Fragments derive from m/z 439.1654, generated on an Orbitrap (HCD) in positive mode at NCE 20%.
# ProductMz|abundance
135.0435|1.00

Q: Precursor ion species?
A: [M+H]+
Q: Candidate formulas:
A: C27H22N2O4 (+0.4 ppm), C14H27ClF4N6OS (-2.4 ppm), C17H28F5O5P (-3.0 ppm), C17H28F6N2S2 (-3.8 ppm), C13H29Cl2FN6O5 (+4.7 ppm); 120 CHNOPSFCl formulas within 5 ppm
Q: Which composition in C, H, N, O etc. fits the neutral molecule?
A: C27H22N2O4
Q: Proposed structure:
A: COc1ccc(C(=O)NN2C(=O)C3C4c5ccccc5C(C)(c5ccccc54)C3C2=O)cc1
